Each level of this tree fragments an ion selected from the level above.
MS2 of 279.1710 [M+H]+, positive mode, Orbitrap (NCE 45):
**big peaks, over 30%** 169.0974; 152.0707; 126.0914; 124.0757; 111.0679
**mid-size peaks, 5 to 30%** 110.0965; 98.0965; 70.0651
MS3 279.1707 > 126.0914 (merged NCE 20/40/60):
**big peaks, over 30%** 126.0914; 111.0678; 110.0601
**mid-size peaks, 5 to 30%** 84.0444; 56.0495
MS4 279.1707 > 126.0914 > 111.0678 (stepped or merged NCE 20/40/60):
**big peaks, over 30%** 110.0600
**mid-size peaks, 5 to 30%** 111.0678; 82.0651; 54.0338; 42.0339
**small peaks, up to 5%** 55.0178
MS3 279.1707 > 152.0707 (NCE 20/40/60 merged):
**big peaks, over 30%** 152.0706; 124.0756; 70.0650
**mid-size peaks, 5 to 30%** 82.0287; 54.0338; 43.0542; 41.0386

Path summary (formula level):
C15H23N2O3+ -(C8H11NO2)-> C7H12NO+ -(CH3)-> C6H9NO+
C15H23N2O3+ -(C7H13NO)-> C8H10NO2+
What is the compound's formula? C15H22N2O3. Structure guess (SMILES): Cc1nc(C(C)C)oc1C(=O)NC1CCOC1C1CC1.
